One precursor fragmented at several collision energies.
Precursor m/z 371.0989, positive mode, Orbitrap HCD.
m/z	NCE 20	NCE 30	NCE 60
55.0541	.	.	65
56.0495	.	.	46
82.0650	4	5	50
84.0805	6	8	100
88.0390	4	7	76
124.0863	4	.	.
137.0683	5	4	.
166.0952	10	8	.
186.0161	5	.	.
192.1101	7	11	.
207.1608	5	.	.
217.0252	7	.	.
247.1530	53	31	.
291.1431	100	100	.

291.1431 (C12H20N4NaO3+) is most intense at low collision energy but is overtaken by 84.0805 (C5H10N+) at high collision energy.
Which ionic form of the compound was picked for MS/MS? [M+Na]+. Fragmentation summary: 291.1431 C12H20N4NaO3+, 247.1530 C11H20N4NaO+, 192.1101 C8H15N3NaO+, 84.0805 C5H10N+, 82.0650 C5H8N+, 56.0495 C3H6N+, 55.0541 C4H7+. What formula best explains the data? C12H20N4O6S. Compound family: Organic acids and derivatives / Carboxylic acids and derivatives. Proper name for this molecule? Relebactam. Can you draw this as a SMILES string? O=C(NC1CCNCC1)C1CCC2CN1C(=O)N2OS(=O)(=O)O.
